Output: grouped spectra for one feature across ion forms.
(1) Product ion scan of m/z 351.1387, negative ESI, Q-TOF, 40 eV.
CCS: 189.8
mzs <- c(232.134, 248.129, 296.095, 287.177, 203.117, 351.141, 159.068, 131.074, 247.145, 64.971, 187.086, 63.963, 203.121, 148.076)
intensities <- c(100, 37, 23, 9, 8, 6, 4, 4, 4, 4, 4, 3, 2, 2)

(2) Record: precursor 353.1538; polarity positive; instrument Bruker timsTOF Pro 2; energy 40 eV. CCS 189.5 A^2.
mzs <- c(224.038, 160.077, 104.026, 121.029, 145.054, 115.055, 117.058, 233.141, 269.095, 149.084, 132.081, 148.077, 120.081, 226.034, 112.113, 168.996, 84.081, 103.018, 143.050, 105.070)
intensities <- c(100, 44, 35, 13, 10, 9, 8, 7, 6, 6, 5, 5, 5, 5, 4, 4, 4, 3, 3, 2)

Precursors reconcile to 352.1460 from 351.1387 as [M-H]-; 352.1465 from 353.1538 as [M+H]+.
Question: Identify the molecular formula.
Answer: C17H24N2O4S
Question: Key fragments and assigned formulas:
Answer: from the [M+H]+ precursor, 224.038 C10H10NO3S+, 160.077 C10H10NO+, 145.054 C9H7NO+, 121.029 C7H5O2+, 104.026 C7H4O+
Question: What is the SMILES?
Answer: CCN(CC1CCCO1)C(=O)c1ccc(S(=O)(=O)NC2CC2)cc1
